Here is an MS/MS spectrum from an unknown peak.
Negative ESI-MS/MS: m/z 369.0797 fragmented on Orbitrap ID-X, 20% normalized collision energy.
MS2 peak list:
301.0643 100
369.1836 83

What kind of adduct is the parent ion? [M+Cl]-. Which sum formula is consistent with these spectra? C15H18N4O3S. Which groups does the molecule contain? amide; aniline nitrogen; sulfonamide; benzene ring; pyrazole. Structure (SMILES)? CCn1cc(S(=O)(=O)N2CCCc3c(C(N)=O)cccc32)cn1.
